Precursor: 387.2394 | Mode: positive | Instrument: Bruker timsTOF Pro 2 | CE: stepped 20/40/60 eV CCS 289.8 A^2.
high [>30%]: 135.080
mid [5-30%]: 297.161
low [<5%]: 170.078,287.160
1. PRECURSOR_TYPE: [M+H]+
2. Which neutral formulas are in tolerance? C21H30N4O3 (+0.9 ppm), C11H28F2N10O3 (+1.9 ppm), C18H31FN4O4 (-2.1 ppm), C21H35FO3S (+7.8 ppm), C13H31FN6O6 (+8.3 ppm); 49 CHNOPSFCl formulas within 10 ppm
3. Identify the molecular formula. C21H30N4O3
4. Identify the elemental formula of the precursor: C21H31N4O3+
5. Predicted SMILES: CC(C)COc1ccc(C(C)(C)NC(=O)c2cn(CC3(C)COC3)nn2)cc1
